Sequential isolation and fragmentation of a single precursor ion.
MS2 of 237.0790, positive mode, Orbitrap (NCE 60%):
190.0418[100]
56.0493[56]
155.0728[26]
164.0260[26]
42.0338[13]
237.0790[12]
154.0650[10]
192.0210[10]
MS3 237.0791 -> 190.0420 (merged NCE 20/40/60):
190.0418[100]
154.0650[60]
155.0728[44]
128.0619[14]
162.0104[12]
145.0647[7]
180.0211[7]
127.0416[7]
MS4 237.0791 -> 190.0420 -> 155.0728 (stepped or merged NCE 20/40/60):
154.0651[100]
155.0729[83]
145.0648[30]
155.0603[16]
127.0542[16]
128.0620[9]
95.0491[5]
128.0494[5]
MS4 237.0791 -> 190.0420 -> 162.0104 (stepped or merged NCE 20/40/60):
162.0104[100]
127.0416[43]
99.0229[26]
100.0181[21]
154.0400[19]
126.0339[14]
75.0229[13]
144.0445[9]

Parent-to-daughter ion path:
C12H14ClN2O+ -(CH5NO)-> C11H9ClN+ -(Cl)-> C11H9N+
C12H14ClN2O+ -(CH5NO)-> C11H9ClN+ -(C2H4)-> C9H5ClN+
{"adduct": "[M+H]+", "formula": "C12H13ClN2O", "smiles": "O=C1Nc2cc(Cl)ccc2C12CCNCC2"}
